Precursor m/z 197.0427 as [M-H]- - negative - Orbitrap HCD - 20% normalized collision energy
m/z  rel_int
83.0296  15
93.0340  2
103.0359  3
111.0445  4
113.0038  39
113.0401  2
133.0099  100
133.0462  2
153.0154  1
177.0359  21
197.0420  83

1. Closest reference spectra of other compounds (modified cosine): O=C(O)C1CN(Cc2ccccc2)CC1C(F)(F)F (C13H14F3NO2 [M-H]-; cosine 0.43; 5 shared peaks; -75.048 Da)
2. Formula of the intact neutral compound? C7H9F3O3
3. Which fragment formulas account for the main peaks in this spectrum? 177.0359 C7H7F2O3-, 133.0099 C5H3F2O2-, 113.0038 C5H2FO2-
4. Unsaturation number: 2
5. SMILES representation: CC1OCC(C(F)(F)F)C1C(=O)O
